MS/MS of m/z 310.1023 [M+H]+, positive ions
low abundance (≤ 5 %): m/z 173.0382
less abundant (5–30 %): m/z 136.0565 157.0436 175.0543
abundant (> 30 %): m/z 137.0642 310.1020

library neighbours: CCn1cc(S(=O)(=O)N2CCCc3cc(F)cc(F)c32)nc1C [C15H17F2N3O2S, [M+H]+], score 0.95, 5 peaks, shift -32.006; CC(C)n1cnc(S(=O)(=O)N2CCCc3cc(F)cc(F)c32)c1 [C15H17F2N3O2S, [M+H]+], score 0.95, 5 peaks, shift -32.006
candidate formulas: C14H16FN3O2S (+1.0 ppm), C9H19N5O3S2 (+6.8 ppm), C12H15F4N3S (+8.9 ppm); 47 CHNOPSFCl formulas within 10 ppm
formula: C14H16FN3O2S
name: 7-fluoro-1-{[1-(propan-2-yl)-1H-imidazol-4-yl]sulfonyl}-2,3-dihydro-1H-indole
smiles: CC(C)n1cnc(S(=O)(=O)N2CCc3cccc(F)c32)c1
instrument: Bruker timsTOF Pro 2
collision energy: 20 eV
ccs: 168.9
